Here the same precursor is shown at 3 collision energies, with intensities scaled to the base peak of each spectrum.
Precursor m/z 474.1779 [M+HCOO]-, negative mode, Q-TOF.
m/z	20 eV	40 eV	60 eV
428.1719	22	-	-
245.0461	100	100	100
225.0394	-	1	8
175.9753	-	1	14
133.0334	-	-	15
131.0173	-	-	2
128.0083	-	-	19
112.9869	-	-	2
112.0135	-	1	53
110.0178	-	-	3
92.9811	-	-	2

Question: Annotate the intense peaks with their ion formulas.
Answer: 428.1719 C21H28F2NO4S-; 175.9753 C6H2F2O2S-; 133.0334 C5H9O2S-; 112.0135 C6H2F2-
Question: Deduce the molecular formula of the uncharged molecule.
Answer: C21H29F2NO4S
Question: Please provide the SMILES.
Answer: C1(S(=O)(=O)c2ccc(F)c(C(=O)NCC3(CCOC)CCCC3)c2F)CCCC1
Question: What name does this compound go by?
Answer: 3-(cyclopentanesulfonyl)-2,6-difluoro-N-{[1-(2-methoxyethyl)cyclopentyl]methyl}benzamide
